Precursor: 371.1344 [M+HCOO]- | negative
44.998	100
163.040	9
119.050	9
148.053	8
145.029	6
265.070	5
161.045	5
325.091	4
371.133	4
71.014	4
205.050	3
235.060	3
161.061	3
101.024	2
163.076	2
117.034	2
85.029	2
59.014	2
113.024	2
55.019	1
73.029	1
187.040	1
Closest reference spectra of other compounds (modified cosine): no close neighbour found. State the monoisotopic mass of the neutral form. 326.1366. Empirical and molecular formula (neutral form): C16H22O7. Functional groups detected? alcohol, methoxy, glycoside, benzene ring. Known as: Eugenyl glucoside. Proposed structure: C=CCc1ccc(OC2OC(CO)C(O)C(O)C2O)c(OC)c1. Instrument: Orbitrap ID-X, MSn scans merged into one pseudo-MS2. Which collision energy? NCE 15/20/40/60 merged.
